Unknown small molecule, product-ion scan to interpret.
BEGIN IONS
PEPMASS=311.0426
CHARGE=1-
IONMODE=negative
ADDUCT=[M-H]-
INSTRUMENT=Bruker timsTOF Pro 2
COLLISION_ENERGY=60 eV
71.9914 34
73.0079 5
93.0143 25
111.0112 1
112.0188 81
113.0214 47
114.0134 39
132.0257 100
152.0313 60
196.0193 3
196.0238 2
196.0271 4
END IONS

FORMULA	C12H10F2N4O2S
SMILES	C(=O)(CNC(=O)c1cc(F)cc(F)c1)Nc1nc(C)ns1
